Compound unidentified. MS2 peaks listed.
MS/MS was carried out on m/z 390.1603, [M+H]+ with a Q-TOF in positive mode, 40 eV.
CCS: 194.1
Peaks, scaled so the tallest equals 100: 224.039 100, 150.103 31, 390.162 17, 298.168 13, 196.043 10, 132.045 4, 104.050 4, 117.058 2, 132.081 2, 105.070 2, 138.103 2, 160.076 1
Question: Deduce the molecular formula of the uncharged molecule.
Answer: C18H23N5O3S
Question: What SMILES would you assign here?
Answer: O=C(NCc1nnc2n1CCCCC2)c1cccc(N2CCCS2(=O)=O)c1
